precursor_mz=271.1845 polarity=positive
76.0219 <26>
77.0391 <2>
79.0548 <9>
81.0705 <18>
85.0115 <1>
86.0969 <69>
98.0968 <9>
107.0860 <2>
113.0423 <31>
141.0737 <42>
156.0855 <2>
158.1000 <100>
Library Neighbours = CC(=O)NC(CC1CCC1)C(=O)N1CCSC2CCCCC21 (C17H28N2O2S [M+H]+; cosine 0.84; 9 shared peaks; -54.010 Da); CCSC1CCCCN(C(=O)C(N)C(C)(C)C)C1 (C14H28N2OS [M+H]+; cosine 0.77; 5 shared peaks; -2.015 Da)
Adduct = [M+H]+
Neutral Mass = 270.1766
Formula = C14H26N2OS
Precursor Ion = C14H27N2OS+
Smiles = CC(C)CC(N)C(=O)N1CCSC2CCCCC21
Instrument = Bruker timsTOF Pro 2
Collision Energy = 40 eV
Ccs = 165.1
